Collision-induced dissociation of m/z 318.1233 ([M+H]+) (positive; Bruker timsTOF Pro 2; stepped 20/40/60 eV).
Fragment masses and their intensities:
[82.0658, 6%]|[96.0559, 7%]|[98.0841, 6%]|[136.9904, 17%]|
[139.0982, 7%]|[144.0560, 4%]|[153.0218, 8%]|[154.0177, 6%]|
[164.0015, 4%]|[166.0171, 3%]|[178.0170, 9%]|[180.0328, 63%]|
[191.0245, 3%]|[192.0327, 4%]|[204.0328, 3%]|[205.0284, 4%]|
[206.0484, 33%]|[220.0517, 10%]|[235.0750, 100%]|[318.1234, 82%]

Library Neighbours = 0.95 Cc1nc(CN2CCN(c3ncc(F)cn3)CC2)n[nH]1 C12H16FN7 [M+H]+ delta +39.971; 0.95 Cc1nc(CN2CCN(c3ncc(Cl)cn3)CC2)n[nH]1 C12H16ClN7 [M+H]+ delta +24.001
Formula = C14H16ClN7
Smiles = Cc1nc(CN2CCN(c3ncc(C#N)cc3Cl)CC2)n[nH]1
